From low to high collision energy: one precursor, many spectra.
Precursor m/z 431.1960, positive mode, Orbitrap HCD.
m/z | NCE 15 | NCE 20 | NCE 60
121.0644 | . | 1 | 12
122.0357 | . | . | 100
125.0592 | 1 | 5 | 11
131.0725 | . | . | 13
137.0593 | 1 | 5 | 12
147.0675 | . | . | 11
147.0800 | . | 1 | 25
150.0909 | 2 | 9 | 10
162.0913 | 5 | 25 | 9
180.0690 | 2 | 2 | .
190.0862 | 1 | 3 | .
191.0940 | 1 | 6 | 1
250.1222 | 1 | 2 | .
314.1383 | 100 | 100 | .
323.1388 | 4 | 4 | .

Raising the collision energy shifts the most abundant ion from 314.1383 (C18H20NO4+) to 122.0357 (C7H6O2+).
Adduct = [M+H]+
Fragments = 314.1383 C18H20NO4+; 162.0913 C10H12NO+; 147.0675 C9H9NO+; 137.0593 C8H9O2+; 131.0725 C9H9N+; 125.0592 C7H9O2+; 122.0357 C7H6O2+; 121.0644 C8H9O+
Formula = C26H26N2O4
Name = N-[2-(1H-indol-3-yl)-2-(4-methoxyphenyl)ethyl]-2-(2-methoxyphenoxy)acetamide
Smiles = COc1ccc(C(CNC(=O)COc2ccccc2OC)c2c[nH]c3ccccc23)cc1
